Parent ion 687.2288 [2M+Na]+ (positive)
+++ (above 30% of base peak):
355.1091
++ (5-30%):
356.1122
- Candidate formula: C17H20N2O3S
- Precursor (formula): C34H40N4NaO6S2+
- Note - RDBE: 9
- MS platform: Bruker timsTOF Pro 2
- CE: 40 eV
- Collision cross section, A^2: 252.4
